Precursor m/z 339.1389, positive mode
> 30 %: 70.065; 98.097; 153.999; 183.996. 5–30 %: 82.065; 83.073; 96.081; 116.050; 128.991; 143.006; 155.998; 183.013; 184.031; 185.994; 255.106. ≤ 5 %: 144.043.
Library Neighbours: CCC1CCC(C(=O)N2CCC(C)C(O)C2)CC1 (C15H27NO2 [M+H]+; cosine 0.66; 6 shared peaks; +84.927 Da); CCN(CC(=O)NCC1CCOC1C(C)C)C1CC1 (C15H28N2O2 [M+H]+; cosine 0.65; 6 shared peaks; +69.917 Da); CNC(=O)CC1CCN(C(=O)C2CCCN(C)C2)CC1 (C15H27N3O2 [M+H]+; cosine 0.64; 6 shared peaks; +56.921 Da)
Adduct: [M+H]+
Formula: C16H20ClFN4O
Precursor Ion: C16H21ClFN4O+
Fragments: 183.013 C8H5ClFN2+, 153.999 C8H4ClF+, 143.006 C7H5ClF+, 128.991 C6H3ClF+, 98.097 C6H12N+, 96.081 C6H10N+, 82.065 C5H8N+, 70.065 C4H8N+
Smiles: Cc1nc(C(NC2CCN(C)CC2)c2ccc(Cl)c(F)c2)no1
Instrument: Bruker timsTOF Pro 2
Collision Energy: 60 eV
Ccs: 180.2
